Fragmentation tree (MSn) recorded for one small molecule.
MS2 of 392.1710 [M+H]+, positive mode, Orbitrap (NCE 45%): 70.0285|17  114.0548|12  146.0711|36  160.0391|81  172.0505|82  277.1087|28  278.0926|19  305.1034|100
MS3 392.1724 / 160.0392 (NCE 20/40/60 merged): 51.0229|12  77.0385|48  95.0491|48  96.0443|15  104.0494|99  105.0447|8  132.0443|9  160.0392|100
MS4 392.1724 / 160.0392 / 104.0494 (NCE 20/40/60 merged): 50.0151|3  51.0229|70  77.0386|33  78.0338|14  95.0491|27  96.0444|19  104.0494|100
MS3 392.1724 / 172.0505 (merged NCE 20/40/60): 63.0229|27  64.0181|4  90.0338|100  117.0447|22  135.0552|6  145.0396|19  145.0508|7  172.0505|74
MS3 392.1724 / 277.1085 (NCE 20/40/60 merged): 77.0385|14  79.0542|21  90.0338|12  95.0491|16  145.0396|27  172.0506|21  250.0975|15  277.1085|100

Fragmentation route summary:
C21H22N5O3+, minus C12H16N4O gives C9H6NO2+, minus C2O2 gives C7H6N+
C21H22N5O3+, minus C12H16N2O2 gives C9H6N3O+
C21H22N5O3+, minus C5H9NO2 gives C16H13N4O+
Formula	C21H21N5O3
Smiles	c1nncn1-c1ccc(C(=O)Nc2cccc(C(=O)N3CCOCC3)c2C)cc1
